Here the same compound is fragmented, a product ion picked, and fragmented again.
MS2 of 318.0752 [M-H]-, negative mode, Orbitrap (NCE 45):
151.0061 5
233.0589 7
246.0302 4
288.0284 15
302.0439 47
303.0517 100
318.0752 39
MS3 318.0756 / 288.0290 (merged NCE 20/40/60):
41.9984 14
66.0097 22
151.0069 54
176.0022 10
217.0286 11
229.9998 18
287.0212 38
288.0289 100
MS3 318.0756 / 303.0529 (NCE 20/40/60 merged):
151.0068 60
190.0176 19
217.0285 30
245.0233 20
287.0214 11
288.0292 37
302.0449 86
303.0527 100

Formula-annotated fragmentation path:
C14H13ClN5O2-, minus C2H6 gives C12H7ClN5O2-
C14H13ClN5O2-, minus CH3 gives C13H10ClN5O2-
What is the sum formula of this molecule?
C14H14ClN5O2
Elucidated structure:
Cn1c(=O)c2c(nc(Nc3cccc(Cl)c3)n2C)n(C)c1=O
